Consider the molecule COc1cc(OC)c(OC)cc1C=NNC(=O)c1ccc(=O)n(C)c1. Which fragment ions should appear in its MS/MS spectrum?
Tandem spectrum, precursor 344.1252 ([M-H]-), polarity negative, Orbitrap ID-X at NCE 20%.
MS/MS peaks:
162.0427	15	C8H6N2O2-
177.0661	59	C9H9N2O2-
282.0511	12
296.0667	44	C15H10N3O4-
297.0745	47
312.0981	26	C16H14N3O4-
329.1009	13	C16H15N3O5-
344.1243	100	C17H18N3O5-
